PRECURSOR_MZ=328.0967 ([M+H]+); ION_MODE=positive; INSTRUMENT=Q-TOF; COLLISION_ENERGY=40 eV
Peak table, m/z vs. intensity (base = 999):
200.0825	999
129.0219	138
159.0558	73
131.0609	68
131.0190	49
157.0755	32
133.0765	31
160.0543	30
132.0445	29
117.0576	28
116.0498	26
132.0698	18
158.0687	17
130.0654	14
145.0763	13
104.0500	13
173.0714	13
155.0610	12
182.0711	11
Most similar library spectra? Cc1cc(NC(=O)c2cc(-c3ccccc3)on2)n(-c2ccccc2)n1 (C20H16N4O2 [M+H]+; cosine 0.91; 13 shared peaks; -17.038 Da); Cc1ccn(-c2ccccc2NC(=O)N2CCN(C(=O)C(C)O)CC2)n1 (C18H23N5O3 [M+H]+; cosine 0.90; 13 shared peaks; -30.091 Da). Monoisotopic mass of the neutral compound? 327.0887. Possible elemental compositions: C16H14ClN5O (+2.2 ppm), C16H22ClNS2 (+3.7 ppm), C14H10FN7O2 (+4.3 ppm), C9H19ClN5O4P (+9.5 ppm); 66 CHNOPSFCl formulas within 10 ppm. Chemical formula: C16H14ClN5O. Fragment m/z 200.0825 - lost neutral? C5H5ClN2. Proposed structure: Clc1cnc(C)nc1C(=O)Nc1cc(C)nn1-c1ccccc1. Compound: 5-chloro-2-methyl-N-(3-methyl-1-phenyl-1H-pyrazol-5-yl)pyrimidine-4-carboxamide.
